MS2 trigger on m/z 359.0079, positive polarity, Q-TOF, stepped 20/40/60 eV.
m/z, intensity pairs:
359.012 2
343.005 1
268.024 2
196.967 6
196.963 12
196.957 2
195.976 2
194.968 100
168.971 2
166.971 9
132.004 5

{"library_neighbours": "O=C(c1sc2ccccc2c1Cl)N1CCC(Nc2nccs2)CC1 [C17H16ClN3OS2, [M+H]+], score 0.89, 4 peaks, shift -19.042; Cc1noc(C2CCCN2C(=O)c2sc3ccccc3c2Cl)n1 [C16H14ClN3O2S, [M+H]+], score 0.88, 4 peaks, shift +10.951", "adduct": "[M+H]+", "candidate_formulas": "C17H11ClN2OS2 (+1.4 ppm), C10H8ClFN8S2 (+5.7 ppm), C10H5F2N6O5P (-5.8 ppm), C8H6ClF3N6O5 (-9.5 ppm); 163 CHNOPSFCl formulas within 10 ppm", "formula": "C17H11ClN2OS2", "precursor_ion": "C17H12ClN2OS2+", "fragments": "166.971 C8H4ClS+, 132.004 C8H4S+", "rdbe": "13", "smiles": "N#Cc1c(NC(=O)c2sc3ccccc3c2Cl)sc2c1CCC2"}
